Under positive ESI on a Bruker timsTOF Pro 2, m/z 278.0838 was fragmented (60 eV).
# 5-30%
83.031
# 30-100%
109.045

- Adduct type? [M+H-H2O]+
- Which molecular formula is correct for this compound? C14H14FNO5
- Fragment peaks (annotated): 109.045 C7H6F+; 83.031 C5H4F+
- Putative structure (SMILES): O=C(O)C1COCCN1C(=O)C1Cc2cc(F)ccc2O1
